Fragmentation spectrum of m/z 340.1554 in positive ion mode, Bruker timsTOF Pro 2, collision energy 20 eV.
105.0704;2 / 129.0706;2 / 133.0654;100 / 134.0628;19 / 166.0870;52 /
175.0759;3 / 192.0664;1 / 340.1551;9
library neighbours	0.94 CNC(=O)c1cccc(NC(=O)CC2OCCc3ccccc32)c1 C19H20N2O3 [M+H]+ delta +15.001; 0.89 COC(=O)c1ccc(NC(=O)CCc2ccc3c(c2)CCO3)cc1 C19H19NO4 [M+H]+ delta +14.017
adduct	[M+H]+
candidate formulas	C14H27Cl2N3O2 (+0.3 ppm), C18H26FNS2 (-2.8 ppm), C20H21NO4 (+3.1 ppm), C12H22F5NO4 (+3.6 ppm), C17H23ClFN3O (-9.6 ppm); 45 CHNOPSFCl formulas within 10 ppm
formula	C20H21NO4
precursor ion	C20H22NO4+
fragments	166.0870 C9H12NO2+, 133.0654 C9H9O+
smiles	COC(=O)c1ccccc1N(C)C(=O)CC1OCCc2ccccc21
